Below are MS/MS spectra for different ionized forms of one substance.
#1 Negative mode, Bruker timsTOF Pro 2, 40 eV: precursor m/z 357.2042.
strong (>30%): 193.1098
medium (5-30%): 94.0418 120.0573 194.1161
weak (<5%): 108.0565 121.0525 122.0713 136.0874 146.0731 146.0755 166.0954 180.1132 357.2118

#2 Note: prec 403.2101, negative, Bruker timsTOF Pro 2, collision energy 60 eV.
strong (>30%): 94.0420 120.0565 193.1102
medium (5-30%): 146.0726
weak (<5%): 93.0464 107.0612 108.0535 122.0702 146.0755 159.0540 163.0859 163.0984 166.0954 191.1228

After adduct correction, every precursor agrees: 358.2115 from 357.2042 as [M-H]-, 358.2119 from 403.2101 as [M+HCOO]-.
{"formula": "C18H26N6O2", "fragments": "from the [M-H]- precursor, 193.1098 C9H13N4O-, 120.0573 C6H6N3-, 94.0418 C4H4N3-", "smiles": "Cc1nn(C)c(C)c1CCC(=O)NC1CCOCC1Nc1ccncn1", "name": "N-[(3S,4S)-3-[(pyrimidin-4-yl)amino]oxan-4-yl]-3-(1,3,5-trimethyl-1H-pyrazol-4-yl)propanamide"}
